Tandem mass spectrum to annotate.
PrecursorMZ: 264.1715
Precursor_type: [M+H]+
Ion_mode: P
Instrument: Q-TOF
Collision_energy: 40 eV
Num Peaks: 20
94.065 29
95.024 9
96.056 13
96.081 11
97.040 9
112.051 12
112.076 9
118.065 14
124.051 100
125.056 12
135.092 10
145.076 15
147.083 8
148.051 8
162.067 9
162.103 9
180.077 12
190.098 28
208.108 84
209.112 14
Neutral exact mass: 263.1634. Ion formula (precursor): C14H22N3O2+. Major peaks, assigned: 208.108 C10H14N3O2+, 190.098 C10H12N3O+, 180.077 C8H10N3O2+, 145.076 C9H9N2+, 124.051 C5H6N3O+, 96.081 C6H10N+, 96.056 C4H6N3+, 94.065 C6H8N+. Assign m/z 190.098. C10H12N3O+. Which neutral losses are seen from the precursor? C4H8 (butene) to 208.108. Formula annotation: C14H21N3O2. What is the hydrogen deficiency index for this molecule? 6. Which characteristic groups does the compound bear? alcohol, aniline nitrogen, pyrrolidine. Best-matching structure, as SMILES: CC(C)COc1cncc(N2CC(O)C3(CC3)C2)n1.
